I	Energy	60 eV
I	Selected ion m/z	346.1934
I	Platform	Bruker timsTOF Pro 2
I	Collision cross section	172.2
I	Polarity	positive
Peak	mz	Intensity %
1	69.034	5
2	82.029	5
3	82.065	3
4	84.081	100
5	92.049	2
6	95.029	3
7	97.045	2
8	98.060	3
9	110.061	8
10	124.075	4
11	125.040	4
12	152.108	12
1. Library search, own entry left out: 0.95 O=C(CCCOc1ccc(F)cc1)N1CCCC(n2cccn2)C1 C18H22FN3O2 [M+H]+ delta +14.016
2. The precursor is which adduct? [M+H]+
3. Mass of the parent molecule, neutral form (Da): 345.1853
4. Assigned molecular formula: C19H24FN3O2
5. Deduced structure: C(=O)(CCCOc1cccc(F)c1)N1CCCC(n2cc(C)cn2)C1
